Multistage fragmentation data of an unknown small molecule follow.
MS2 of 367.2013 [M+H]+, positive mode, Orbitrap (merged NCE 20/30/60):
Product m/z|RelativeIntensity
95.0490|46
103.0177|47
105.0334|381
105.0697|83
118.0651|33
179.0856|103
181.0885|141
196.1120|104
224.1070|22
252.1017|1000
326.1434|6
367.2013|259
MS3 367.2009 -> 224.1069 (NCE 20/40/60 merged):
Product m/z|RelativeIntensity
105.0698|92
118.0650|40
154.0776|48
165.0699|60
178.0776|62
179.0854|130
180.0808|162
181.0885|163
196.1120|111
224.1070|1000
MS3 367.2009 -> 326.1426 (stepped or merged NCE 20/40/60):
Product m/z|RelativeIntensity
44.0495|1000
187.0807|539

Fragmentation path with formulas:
C22H27N2O3+ -(C7H13NO2)-> C15H14NO+
C22H27N2O3+ -(H9O2)-> C22H18N2O+
formula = C22H26N2O3
smiles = COCC1CCN(C(=O)c2ccc(C(=O)NCc3cccc(C)c3)cc2)C1
